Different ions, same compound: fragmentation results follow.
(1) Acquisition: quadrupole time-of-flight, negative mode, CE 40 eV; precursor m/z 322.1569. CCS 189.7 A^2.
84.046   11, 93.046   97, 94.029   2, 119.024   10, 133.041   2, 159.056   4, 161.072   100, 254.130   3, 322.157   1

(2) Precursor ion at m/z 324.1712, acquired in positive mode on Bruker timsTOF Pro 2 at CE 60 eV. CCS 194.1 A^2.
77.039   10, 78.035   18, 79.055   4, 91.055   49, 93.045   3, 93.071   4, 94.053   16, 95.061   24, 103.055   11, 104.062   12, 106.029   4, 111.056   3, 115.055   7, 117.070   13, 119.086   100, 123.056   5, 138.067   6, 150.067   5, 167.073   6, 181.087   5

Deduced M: 323.1642 from 322.1569 as [M-H]-, 323.1639 from 324.1712 as [M+H]+.
FORMULA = C19H21N3O2
FRAGMENTS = from the [M-H]- precursor, 161.072 C9H9N2O-, 159.056 C9H7N2O-, 119.024 C6H3N2O-, 93.046 C5H5N2-, 84.046 C4H6NO-
SMILES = Cc1cc(C)cc(CNC(=O)c2ccnc(NC(=O)C3CC3)c2)c1
NAME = 2-cyclopropaneamido-N-[(3,5-dimethylphenyl)methyl]pyridine-4-carboxamide
